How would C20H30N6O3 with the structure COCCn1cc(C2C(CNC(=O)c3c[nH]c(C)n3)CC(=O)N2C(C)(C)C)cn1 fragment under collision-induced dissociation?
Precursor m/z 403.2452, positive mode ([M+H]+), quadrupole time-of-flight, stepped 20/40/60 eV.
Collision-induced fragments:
• (109.041,35)
• (138.067,10)
• (145.077,8)
• (177.103,6)
• (190.098,6)
• (210.125,8)
• (222.125,100)
• (266.187,34)
• (278.187,73)
• (403.247,12)
